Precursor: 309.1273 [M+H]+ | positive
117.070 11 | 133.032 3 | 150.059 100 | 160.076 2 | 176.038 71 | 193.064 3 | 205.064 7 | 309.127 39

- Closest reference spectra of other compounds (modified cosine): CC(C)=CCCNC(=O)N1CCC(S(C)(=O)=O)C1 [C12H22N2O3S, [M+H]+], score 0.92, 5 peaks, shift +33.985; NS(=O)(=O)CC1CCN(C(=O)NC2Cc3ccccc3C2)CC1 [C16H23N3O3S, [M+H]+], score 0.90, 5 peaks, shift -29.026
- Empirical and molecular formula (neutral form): C15H20N2O3S
- Interpreted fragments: 176.038 C6H10NO3S+; 150.059 C5H12NO2S+; 117.070 C9H9+
- Candidate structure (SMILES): CS(=O)(=O)C1CCN(C(=O)NCC2Cc3ccccc32)C1
- MS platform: Bruker timsTOF Pro 2
- Which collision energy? 20 eV
- Collision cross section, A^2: 166.6
